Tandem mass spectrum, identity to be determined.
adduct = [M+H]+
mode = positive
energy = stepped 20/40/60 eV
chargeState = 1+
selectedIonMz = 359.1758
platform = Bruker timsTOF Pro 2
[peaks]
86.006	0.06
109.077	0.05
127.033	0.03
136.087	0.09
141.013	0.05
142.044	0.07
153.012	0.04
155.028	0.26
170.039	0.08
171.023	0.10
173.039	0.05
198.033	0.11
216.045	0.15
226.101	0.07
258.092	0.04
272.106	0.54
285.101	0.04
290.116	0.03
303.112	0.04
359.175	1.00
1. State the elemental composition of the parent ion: C15H27N4O4S+
2. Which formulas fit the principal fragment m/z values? 272.106 C11H18N3O3S+, 198.033 C7H8N3O2S+, 170.039 C6H8N3OS+, 155.028 C6H7N2OS+, 136.087 C7H10N3+
3. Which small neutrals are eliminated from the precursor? C4H9NO (morpholine) to 272.106
4. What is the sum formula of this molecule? C15H26N4O4S
5. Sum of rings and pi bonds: 5
6. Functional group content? amide, sulfonamide, morpholine, pyrazole
7. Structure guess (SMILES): CCC(C)NC(=O)Cn1nc(C)c(S(=O)(=O)N2CCOCC2)c1C
